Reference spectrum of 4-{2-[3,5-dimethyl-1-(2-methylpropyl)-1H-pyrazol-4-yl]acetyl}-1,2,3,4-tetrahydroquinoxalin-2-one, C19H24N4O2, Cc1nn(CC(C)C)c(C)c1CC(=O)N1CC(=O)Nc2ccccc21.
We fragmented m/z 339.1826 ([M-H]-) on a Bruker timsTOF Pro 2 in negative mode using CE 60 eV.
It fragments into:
102.035 6 <C7H4N->
117.046 100 <C7H5N2->
129.045 3 <C8H5N2->
132.032 9 <C7H4N2O->
133.042 7 <C7H5N2O->
145.041 68 <C8H5N2O->
147.055 3 <C8H7N2O->
CCS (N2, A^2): 178.4
